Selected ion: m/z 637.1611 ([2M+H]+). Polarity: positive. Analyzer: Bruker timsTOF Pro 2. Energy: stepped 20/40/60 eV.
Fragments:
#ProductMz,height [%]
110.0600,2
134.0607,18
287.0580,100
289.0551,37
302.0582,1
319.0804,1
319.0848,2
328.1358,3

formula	C16H15ClN2O3
smiles	COC(=O)c1ccc(NCc2cccc(C(N)=O)c2)cc1Cl
